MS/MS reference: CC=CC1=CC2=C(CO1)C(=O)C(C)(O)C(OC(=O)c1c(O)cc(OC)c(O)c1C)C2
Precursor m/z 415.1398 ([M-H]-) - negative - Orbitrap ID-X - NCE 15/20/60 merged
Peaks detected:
| ProductMz | Int. |
| --- | --- |
| 197.0449 | 100 |
| 217.0862 | 67 |
| 196.0371 | 43 |
| 123.0451 | 24 |
| 151.0400 | 19 |
| 138.0322 | 18 |
| 415.1375 | 12 |
| 182.0218 | 9 |
| 153.0555 | 6 |
| 175.0761 | 6 |
| 137.0244 | 5 |
| 195.0293 | 4 |
| 149.0607 | 4 |
| 121.0659 | 3 |
| 107.0501 | 3 |
| 152.0477 | 3 |
